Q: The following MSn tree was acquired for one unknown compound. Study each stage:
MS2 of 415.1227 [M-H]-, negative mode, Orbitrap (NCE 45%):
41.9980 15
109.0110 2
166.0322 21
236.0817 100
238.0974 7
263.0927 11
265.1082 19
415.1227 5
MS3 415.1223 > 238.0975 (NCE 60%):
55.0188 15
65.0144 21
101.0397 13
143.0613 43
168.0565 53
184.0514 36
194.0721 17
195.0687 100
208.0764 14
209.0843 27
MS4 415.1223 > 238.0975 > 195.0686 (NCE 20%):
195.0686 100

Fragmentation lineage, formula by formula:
C23H19N4O2S- -(C9H7NOS)-> C14H12N3O- -(CH3N2)-> C13H9NO-
1. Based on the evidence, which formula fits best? C23H20N4O2S
2. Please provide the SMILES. O=C(CSc1ccccc1)N1CCc2nc3cc(-c4ccccc4)[nH]n3c(=O)c2C1
